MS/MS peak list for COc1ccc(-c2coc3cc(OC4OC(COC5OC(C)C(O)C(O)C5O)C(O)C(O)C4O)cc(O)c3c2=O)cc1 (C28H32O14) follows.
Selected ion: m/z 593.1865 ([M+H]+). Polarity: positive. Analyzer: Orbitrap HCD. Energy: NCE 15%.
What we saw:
big peaks, > 30 %	285.0758 [C16H13O5+],447.1282 [C22H23O10+]
small peaks, ≤ 5 %	85.0280 [C4H5O2+],129.0542 [C6H9O3+]
